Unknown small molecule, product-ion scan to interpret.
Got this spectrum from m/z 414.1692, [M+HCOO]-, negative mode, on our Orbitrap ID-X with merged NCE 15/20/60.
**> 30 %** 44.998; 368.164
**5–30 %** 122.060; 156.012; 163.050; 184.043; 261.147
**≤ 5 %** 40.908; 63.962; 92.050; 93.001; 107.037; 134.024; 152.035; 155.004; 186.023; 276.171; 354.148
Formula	C17H27N3O4S
Smiles	CCN1CCCC1CNC(=O)c1cc(S(=O)(=O)CC)c(N)cc1OC
Name	amisulpride
